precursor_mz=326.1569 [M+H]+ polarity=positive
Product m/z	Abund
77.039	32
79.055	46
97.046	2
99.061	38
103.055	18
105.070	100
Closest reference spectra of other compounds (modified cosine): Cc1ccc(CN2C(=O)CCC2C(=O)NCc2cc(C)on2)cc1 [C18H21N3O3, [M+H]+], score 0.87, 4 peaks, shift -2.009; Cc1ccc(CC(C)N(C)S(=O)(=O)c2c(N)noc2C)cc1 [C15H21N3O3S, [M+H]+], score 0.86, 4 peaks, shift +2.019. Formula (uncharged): C17H21F2NO3. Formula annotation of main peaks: 105.070 C8H9+; 103.055 C8H7+; 99.061 C6H8F+. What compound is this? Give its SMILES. c1ccccc1CCN(CC(=O)O)C(=O)C1CCC(F)(F)CC1. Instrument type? Bruker timsTOF Pro 2. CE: 60 eV. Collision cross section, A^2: 171.4.
